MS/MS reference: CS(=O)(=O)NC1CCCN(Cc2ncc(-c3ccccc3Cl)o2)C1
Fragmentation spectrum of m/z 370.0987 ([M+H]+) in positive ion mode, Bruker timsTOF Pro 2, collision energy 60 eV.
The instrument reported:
m/z 84.0812 I 30 C5H10N+ | m/z 96.0813 I 11 C6H10N+ | m/z 101.0393 I 18 | m/z 102.0469 I 19 | m/z 111.0922 I 29 C6H11N2+ | m/z 137.0157 I 100 | m/z 138.9948 I 21 | m/z 191.0852 I 33 C7H15N2O2S+
